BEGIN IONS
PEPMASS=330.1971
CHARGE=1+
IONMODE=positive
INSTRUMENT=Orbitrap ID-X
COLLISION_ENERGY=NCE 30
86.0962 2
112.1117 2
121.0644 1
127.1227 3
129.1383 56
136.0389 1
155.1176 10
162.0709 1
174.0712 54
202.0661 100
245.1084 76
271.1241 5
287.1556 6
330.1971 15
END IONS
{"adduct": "[M+H]+", "neutral_mass": "329.1903", "candidate_formulas": "C19H24FN3O (-1.6 ppm), C22H23N3 (+1.9 ppm), C11H26ClF2N7 (-2.4 ppm), C21H28ClN (-3.7 ppm); 10 CHNOPSFCl formulas within 5 ppm", "formula": "C19H24FN3O", "fragments": "245.1084 C14H14FN2O+; 202.0661 C12H9FNO+; 129.1383 C7H17N2+", "groups": "amide; tertiary amine; benzene ring; piperazine; aryl fluoride", "name": "2-[1-(4-FLUOROPHENYL)-1H-PYRROL-2-YL]-1-(4-PROPYLPIPERAZIN-1-YL)ETHAN-1-ONE", "smiles": "CCCN1CCN(C(=O)Cc2cccn2-c2ccc(F)cc2)CC1"}
